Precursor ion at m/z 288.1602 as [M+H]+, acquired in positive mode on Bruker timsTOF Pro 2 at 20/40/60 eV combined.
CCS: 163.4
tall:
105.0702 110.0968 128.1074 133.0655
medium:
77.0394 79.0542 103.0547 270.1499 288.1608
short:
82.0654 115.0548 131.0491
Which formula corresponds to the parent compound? C17H21NO3
Canonical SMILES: O=C(C1CCc2cccc(O)c21)N1CCCC2CC21CO
Identified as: rac-3-[(1R,6S)-1-(hydroxymethyl)-2-azabicyclo[4.1.0]heptane-2-carbonyl]-2,3-dihydro-1H-inden-4-ol
